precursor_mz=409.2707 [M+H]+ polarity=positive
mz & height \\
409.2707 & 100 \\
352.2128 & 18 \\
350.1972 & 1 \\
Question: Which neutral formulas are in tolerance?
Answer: C23H32N6O (-0.8 ppm), C21H42FO2PS (+1.7 ppm), C22H36F4O2 (-4.2 ppm), C21H37N4O2P (-4.9 ppm); 23 CHNOPSFCl formulas within 5 ppm
Question: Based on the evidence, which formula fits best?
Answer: C23H32N6O
Question: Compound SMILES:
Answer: CC(NC(=O)C1CCN(c2cncnc2N2CCN(C)CC2)CC1)c1ccccc1
Question: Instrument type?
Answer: Orbitrap ID-X
Question: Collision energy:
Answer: NCE 20%
